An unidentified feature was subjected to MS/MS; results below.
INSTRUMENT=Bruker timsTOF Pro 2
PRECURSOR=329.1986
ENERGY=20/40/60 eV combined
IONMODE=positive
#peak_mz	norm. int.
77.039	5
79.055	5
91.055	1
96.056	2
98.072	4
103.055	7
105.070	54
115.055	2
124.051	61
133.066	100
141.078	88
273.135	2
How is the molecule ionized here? [M+H]+. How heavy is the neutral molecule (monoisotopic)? 328.1899. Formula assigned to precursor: C18H25N4O2+. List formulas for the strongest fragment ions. 141.078 C5H9N4O+, 133.066 C9H9O+, 124.051 C5H6N3O+. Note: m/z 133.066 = C9H9O+. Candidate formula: C18H24N4O2. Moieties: urea, benzene ring, pyrazole. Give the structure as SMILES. n1(C(C)(C)C)nc(C)cc1NC(=O)NC1CCOc2ccccc21.
